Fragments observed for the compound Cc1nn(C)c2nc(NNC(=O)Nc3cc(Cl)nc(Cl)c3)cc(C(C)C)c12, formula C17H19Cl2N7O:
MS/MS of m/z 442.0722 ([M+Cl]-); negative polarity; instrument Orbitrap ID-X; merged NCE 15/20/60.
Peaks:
S over 30%: 160.967 244.119 406.094
M 5 to 30%: 89.014 218.140
W up to 5%: 41.998 159.067
